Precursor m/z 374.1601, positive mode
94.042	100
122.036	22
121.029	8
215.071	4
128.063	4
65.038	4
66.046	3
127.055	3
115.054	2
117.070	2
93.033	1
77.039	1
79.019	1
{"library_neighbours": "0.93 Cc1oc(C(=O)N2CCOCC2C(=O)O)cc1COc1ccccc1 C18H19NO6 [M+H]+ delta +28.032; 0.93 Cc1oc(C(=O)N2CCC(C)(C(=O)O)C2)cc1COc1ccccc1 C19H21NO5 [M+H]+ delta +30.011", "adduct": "[M+H]+", "formula": "C20H23NO6", "precursor_ion": "C20H24NO6+", "fragments": "215.071 C13H11O3+, 128.063 C10H8+, 122.036 C7H6O2+, 121.029 C7H5O2+, 94.042 C6H6O+, 65.038 C5H5+", "smiles": "Cc1oc(C(=O)N(CC(=O)O)C2CCOCC2)cc1COc1ccccc1", "instrument": "Bruker timsTOF Pro 2", "collision_energy": "60 eV", "ccs": "190.9"}
